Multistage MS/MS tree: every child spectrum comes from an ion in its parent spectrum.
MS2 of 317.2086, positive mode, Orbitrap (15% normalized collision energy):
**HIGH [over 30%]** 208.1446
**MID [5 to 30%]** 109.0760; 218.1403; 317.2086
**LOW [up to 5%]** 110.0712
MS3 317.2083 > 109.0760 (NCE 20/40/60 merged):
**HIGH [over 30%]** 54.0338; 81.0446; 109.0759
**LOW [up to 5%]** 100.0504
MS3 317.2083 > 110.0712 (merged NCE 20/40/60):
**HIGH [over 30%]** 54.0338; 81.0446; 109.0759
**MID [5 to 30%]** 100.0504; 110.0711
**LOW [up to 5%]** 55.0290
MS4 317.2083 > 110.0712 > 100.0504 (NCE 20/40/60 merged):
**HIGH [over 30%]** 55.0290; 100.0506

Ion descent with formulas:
C16H25N6O+ -(C10H16N4O)-> C6H9N2+
C16H25N6O+ -(C11H17N3O)-> C5H8N3+
ADDUCT	[M+H]+
FORMULA	C16H24N6O
SMILES	CCn1cc(CN2CC(OC)CC2c2nnc3n2CCC3)cn1
